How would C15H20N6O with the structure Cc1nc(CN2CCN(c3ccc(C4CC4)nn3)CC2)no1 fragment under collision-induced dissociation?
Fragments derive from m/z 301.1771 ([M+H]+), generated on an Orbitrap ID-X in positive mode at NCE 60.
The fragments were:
strong (>30%): 162.1026 188.1183
medium (5-30%): 82.0650 136.0869 80.0494 160.0869 44.0495 56.0494 119.0603 135.0916 121.0760 148.0869 133.0760 108.0681 94.0650
weak (<5%): 134.0838
